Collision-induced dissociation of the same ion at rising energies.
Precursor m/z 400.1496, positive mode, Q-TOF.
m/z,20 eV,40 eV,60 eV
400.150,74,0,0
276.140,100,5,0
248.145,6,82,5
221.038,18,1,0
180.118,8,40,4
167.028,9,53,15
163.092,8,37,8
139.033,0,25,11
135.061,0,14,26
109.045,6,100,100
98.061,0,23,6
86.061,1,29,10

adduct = [M+H]+
formula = C21H22FN3O2S
smiles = O=C(CCCc1nc(-c2cccs2)no1)N1CCCC1Cc1ccc(F)cc1
